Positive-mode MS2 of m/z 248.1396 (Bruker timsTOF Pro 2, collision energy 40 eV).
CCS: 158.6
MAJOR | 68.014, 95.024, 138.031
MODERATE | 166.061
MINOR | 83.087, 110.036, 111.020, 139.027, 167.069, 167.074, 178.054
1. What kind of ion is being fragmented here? [M+H]+
2. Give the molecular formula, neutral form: C13H17N3O2
3. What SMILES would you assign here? c1(C#N)cn(CC)c(=O)n(CC2CCCC2)c1=O
4. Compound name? 3-(cyclopentylmethyl)-1-ethyl-2,4-dioxo-1,2,3,4-tetrahydropyrimidine-5-carbonitrile
